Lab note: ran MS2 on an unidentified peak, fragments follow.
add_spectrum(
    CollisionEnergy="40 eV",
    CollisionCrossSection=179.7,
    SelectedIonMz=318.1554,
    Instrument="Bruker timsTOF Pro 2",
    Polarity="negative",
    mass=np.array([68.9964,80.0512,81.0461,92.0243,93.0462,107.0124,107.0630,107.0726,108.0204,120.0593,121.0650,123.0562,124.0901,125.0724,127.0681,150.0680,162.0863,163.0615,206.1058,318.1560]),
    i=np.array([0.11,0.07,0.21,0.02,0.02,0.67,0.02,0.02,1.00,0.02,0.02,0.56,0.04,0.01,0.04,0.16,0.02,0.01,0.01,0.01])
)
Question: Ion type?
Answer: [M-H]-
Question: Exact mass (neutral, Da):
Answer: 319.1620
Question: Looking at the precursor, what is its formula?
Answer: C13H19F3N5O-
Question: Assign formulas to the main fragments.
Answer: 123.0562 C6H7N2O-, 108.0204 C4H2N3O-, 107.0124 C4H2F3-
Question: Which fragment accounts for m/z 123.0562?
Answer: C6H7N2O-
Question: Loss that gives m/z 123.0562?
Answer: C7H12F3N3
Question: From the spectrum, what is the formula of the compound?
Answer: C13H20F3N5O
Question: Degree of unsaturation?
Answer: 5
Question: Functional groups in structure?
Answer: tertiary amine; urea; piperazine; pyrazole; trifluoromethyl
Question: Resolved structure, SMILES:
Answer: CCCn1cc(NC(=O)N2CCN(CC(F)(F)F)CC2)cn1
